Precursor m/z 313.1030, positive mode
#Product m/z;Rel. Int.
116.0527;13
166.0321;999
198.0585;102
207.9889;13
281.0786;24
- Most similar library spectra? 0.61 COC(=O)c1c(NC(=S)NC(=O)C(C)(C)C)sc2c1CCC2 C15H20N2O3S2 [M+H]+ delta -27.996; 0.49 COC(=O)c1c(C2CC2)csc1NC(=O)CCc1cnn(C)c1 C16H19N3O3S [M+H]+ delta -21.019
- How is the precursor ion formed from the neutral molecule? [M+H]+
- Determine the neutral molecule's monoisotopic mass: 312.0966
- Formulas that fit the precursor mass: C9H21ClN6S2 (-0.1 ppm), C14H20N2O2S2 (-2.9 ppm), C12H14F2N6S (-3.7 ppm); 28 CHNOPSFCl formulas within 5 ppm
- Elemental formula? C14H20N2O2S2
- Resolved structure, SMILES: s1c2c(c(C(=O)OC)c1NC(=S)NCCCC)CCC2
- MS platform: Orbitrap ID-X
- Collision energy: NCE 20
